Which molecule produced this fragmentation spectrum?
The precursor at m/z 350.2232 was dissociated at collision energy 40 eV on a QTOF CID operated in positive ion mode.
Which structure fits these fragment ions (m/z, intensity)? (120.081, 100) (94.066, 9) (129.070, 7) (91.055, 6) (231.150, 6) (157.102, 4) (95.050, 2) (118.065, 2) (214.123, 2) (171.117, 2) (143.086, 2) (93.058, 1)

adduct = [M+H]+
formula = C22H27N3O
smiles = CC(Cc1ccncc1)NC(=O)N1CC(c2ccccc2)C2(CCC2)C1
name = 8-phenyl-N-[1-(pyridin-4-yl)propan-2-yl]-6-azaspiro[3.4]octane-6-carboxamide
